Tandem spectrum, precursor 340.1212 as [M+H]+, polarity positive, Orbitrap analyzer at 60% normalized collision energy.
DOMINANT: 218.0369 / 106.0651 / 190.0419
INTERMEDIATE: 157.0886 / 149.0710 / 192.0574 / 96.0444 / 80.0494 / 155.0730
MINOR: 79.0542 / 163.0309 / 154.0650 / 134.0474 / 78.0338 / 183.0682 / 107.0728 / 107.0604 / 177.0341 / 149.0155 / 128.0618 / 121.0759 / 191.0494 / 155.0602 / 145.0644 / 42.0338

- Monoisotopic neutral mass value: 339.1138
- Determine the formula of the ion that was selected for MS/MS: C19H19ClN3O+
- What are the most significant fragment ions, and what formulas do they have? 218.0369 C12H9ClNO+; 190.0419 C11H9ClN+; 157.0886 C11H11N+; 149.0710 C8H9N2O+; 106.0651 C7H8N+
- Any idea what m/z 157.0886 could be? C11H11N+
- Product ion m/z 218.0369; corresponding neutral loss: C7H10N2
- Best-fit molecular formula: C19H18ClN3O
- What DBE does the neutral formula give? 12
- Substructures: amide, benzene ring, pyridine, aryl chloride
- Structural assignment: CC(NC(=O)c1cc(-c2ccc(Cl)cc2)cn1C)c1cccnc1
- Chemical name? 4-(4-CHLOROPHENYL)-1-METHYL-N-[1-(PYRIDIN-3-YL)ETHYL]-1H-PYRROLE-2-CARBOXAMIDE
